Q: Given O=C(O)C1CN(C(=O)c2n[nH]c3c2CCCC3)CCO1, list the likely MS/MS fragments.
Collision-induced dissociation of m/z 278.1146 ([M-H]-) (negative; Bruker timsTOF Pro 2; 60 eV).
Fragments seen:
"Product m/z","RA","annotation"
"93.0463","0.242","C5H5N2-"
"117.0439","0.058","C7H5N2-"
"118.0415","0.094","C6H4N3-"
"119.0616","0.676","C7H7N2-"
"121.0145","0.021",""
"121.0775","1.000","C7H9N2-"
"146.0727","0.330","C8H8N3-"
"160.0886","0.095","C9H10N3-"
